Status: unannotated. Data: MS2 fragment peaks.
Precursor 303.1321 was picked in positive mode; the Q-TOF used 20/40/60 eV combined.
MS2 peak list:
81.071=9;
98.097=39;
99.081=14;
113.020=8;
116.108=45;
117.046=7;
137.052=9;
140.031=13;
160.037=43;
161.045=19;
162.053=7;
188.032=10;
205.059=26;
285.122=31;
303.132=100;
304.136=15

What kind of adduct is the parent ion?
[M+H]+
Which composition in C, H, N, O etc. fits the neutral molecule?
C14H17F3N2O2
Elucidated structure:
CC1(C)OCCC1NC(=O)Cc1cnccc1C(F)(F)F
